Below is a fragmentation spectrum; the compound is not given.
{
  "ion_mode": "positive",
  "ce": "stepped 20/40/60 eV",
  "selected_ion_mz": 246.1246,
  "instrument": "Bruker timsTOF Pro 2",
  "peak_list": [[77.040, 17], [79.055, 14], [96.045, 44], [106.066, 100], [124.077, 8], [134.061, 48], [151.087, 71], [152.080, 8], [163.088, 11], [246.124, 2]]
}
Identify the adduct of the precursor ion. [M+H]+
Based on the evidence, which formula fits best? C13H15N3O2
Identify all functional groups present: amide, pyridine
Structure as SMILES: c1cnc(C(=O)NCc2cnoc2C)cc1CC
Structure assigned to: 4-ethyl-N-[(5-methyl-1,2-oxazol-4-yl)methyl]pyridine-2-carboxamide
